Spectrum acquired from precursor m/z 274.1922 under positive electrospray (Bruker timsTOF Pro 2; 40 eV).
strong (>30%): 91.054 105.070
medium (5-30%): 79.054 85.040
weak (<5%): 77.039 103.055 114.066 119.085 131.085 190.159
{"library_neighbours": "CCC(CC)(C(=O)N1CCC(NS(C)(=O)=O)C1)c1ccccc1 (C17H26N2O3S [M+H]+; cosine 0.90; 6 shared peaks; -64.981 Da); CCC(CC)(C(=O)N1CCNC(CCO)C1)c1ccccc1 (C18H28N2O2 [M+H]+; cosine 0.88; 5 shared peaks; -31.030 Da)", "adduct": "[M+H]+", "formula": "C16H23N3O", "rdbe": "7", "smiles": "Cc1nnc(CNC(Cc2ccccc2)C(C)(C)C)o1"}
